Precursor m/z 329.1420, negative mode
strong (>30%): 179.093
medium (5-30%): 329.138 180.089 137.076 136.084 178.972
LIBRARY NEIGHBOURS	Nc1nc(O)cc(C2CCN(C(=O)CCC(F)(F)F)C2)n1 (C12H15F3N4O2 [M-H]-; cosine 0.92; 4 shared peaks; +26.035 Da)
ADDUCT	[M-H]-
CANDIDATE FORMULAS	C17H19FN4O2 (+0.2 ppm), C10H27N4O4PS (+0.6 ppm), C13H28Cl2N2O3 (+4.8 ppm); 48 CHNOPSFCl formulas within 10 ppm
FORMULA	C17H19FN4O2
RDBE	10
SMILES	Cc1ccc(F)c(CC(=O)N2CCC(c3cc(O)nc(N)n3)C2)c1
INSTRUMENT	Bruker timsTOF Pro 2
COLLISION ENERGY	20/40/60 eV combined
CCS	184.8
